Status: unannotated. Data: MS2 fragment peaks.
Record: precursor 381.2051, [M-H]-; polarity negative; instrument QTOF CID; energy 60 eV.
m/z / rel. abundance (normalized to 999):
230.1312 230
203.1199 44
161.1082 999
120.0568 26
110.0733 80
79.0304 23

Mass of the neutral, [M-H]- basis: 381.2051 + 1.0073 = 382.2124 Da
formula_candidates=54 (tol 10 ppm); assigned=C20H26N6O2; error=+1.7 ppm; rdbe=11
Major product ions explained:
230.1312 C13H16N3O-, loss of C7H9N3O
203.1199 C12H15N2O-, loss of C8H10N4O
161.1082 C10H13N2-, loss of C10H12N4O2
110.0733 C5H8N3-, loss of C15H17N3O2
Substructures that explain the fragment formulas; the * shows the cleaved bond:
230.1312 *CC(*)NC(=O)c1ccnc(N2CCC(C)C2)c1
161.1082 *c1ccnc(N2CCC(C)C2)c1
110.0733 *N(*)c1cc(C)nn1C
Final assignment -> N-[1-(1,3-dimethyl-1H-pyrazol-5-yl)-2-oxopyrrolidin-3-yl]-2-(3-methylpyrrolidin-1-yl)pyridine-4-carboxamide, C20H26N6O2, n1(C)nc(C)cc1N1CCC(NC(=O)c2ccnc(N3CCC(C)C3)c2)C1=O
